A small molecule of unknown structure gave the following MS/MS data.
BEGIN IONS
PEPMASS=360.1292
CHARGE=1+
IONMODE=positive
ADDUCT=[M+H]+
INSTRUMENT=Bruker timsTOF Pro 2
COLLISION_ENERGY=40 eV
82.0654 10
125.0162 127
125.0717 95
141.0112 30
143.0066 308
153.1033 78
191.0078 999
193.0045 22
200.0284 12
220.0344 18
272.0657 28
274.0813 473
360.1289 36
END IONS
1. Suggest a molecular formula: C16H20ClF2N3O2
2. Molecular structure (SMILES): O=C1NCCN1C1CCN(Cc2cc(Cl)ccc2OC(F)F)CC1
